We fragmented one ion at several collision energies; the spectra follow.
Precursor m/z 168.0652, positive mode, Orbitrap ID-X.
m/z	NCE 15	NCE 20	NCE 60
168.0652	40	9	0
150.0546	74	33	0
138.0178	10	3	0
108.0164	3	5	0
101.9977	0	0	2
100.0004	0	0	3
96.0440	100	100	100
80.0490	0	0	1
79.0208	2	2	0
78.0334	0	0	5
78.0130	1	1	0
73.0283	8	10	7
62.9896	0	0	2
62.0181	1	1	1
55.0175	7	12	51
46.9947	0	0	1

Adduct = [M+H]+
Formula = C8H9NO3
Smiles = O=C(O)CCn1ccccc1=O
